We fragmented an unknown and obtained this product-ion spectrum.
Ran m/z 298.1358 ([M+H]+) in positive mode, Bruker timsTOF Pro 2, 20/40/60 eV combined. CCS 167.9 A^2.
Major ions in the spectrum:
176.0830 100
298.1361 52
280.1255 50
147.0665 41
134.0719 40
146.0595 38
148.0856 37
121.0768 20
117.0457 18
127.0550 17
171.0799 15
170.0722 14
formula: C17H16FN3O
smiles: Cc1ccnc(N2CC(O)CC2c2cccc(F)c2)c1C#N
